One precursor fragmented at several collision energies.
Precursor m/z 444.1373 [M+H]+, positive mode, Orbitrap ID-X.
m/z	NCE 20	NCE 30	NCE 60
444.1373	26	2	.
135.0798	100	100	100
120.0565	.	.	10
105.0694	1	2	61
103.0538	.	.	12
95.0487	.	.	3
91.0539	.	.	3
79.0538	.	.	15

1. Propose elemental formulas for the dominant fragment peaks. 135.0798 C9H11O+; 105.0694 C8H9+; 103.0538 C8H7+; 79.0538 C6H7+
2. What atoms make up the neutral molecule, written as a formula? C25H21N3O3S
3. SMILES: COc1ccc(CCn2c(-c3cccs3)nc3c(c(=O)c4ccccc4n3C)c2=O)cc1
